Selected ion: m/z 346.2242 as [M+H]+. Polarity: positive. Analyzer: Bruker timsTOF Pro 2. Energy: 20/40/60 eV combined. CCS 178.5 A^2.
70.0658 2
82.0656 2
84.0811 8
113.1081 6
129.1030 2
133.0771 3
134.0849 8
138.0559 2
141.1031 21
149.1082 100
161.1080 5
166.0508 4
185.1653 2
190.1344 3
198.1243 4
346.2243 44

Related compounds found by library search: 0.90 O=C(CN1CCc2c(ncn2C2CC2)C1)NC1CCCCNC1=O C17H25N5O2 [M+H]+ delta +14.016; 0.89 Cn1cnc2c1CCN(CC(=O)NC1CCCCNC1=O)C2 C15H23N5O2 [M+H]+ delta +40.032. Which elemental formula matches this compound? C18H27N5O2. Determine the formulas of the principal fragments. 198.1243 C9H16N3O2+, 161.1080 C10H13N2+, 149.1082 C9H13N2+, 141.1031 C7H13N2O+, 134.0849 C8H10N2+, 133.0771 C8H9N2+, 113.1081 C6H13N2+, 84.0811 C5H10N+. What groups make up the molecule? amide; lactam; tertiary amine; imidazole. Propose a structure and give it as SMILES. C(C(=O)NC1CCCCNC1=O)N1CCc2c(nc(C3CC3)n2C)C1.
